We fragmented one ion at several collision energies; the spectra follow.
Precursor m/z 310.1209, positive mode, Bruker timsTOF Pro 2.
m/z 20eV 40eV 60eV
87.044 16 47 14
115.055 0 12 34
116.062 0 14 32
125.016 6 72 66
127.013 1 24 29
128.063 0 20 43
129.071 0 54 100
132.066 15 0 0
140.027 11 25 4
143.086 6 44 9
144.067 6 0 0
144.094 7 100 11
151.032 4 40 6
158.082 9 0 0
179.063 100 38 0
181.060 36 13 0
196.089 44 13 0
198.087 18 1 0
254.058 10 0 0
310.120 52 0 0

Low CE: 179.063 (C11H12Cl+) most intense. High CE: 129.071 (C10H9+) most intense.
Q: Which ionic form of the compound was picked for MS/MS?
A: [M+H]+
Q: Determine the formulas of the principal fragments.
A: 254.058 C12H13ClNO3+; 196.089 C11H15ClN+; 179.063 C11H12Cl+; 151.032 C9H8Cl+; 144.094 C11H12+; 143.086 C11H11+; 140.027 C7H7ClN+; 132.066 C5H10NO3+
Q: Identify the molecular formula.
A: C16H20ClNO3
Q: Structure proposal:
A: CC1CC1C(NC(=O)C1COCCO1)c1ccc(Cl)cc1
